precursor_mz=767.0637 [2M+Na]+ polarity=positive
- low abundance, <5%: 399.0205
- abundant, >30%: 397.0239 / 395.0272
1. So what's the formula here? C15H17ClN2O3S2
2. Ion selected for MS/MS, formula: C30H34Cl2N4NaO6S4+
3. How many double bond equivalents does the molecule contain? 8
4. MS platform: Bruker timsTOF Pro 2
5. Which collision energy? stepped 20/40/60 eV
6. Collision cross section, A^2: 262.2
